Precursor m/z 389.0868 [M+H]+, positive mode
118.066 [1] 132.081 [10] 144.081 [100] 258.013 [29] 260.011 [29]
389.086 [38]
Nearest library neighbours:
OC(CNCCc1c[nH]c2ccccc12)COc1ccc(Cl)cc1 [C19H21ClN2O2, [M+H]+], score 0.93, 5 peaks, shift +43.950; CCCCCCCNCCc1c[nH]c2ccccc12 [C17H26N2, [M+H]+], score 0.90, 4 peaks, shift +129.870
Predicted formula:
C19H21BrN2O2
Top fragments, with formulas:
258.013 C10H13BrNO2+, 144.081 C10H10N+, 132.081 C9H10N+
Substructures:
alcohol; secondary amine; benzene ring; indole; aryl bromide
Structure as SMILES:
OC(CNCCc1c[nH]c2ccccc12)COc1cccc(Br)c1
Annotated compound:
1-(3-bromophenoxy)-3-{[2-(1H-indol-3-yl)ethyl]amino}propan-2-ol
Which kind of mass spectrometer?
Bruker timsTOF Pro 2
Energy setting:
20 eV
CCS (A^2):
178.8
